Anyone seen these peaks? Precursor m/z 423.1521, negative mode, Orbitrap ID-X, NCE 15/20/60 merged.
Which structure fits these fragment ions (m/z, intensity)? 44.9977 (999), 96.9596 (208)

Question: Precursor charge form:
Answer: [M+HCOO]-
Question: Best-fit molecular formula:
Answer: C15H24F2N4O3S
Question: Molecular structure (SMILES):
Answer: CS(=O)(=O)N(CCC1CCCC1(F)F)Cc1nnc2n1CCOCC2
